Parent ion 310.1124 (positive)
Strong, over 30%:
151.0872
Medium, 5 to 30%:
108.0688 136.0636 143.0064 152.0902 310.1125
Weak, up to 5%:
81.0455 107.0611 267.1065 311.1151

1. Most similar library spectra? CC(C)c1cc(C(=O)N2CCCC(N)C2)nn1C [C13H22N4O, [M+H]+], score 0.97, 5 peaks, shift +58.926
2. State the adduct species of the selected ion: [M+H]+
3. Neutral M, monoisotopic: 309.1044
4. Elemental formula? C15H17ClFN3O
5. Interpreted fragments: 151.0872 C8H11N2O+; 143.0064 C7H5ClF+
6. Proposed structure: CC(C)c1cc(C(=O)NCc2c(F)cccc2Cl)nn1C
7. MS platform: Bruker timsTOF Pro 2
8. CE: 20/40/60 eV combined
9. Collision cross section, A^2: 172.5
